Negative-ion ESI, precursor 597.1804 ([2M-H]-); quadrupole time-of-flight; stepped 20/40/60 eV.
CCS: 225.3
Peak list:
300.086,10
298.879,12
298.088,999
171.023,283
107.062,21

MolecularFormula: C12H17N3O4S
Annotated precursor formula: C24H33N6O8S2-
Fragmentation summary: 171.023 C6H7N2O2S-
Notes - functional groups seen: carboxylic acid, sulfonamide, piperidine, imidazole
Inferred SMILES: O=C(O)C1CCCCN1S(=O)(=O)c1cnc2n1CCC2
